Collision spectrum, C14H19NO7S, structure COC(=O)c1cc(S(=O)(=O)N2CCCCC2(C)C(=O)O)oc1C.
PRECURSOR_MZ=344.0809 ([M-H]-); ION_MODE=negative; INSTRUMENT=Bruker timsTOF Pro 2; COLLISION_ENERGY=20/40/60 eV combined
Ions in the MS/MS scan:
MAJOR (>30%): 139.0397 [C7H7O3-] 203.0019 [C7H7O5S-]. MODERATE (5-30%): 344.0807 [C14H18NO7S-] 300.0906 [C13H18NO5S-]. MINOR (<5%): 65.0027 [C4HO-] 218.0134 [C7H8NO5S-].
CCS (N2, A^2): 177.7
